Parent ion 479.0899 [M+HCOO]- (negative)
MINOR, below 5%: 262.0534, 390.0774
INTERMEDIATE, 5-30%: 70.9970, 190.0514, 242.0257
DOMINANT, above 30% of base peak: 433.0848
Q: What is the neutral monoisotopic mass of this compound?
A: 434.0912
Q: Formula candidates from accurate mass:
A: C23H21ClF2O2S (-0.4 ppm), C17H23ClN2O7S (+0.6 ppm), C21H17F3N2O3S (+1.1 ppm), C22H10N8O3 (+9.5 ppm); 309 CHNOPSFCl formulas within 10 ppm
Q: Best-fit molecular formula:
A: C21H17F3N2O3S
Q: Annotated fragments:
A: 433.0848 C21H16F3N2O3S-; 242.0257 C11H7F3NS-; 190.0514 C10H8NO3-
Q: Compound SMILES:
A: COC(=O)c1ccc(CNC(=O)Cc2csc(-c3ccc(C(F)(F)F)cc3)n2)cc1
Q: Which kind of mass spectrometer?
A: Bruker timsTOF Pro 2
Q: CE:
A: 20/40/60 eV combined
Q: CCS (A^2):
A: 212.7
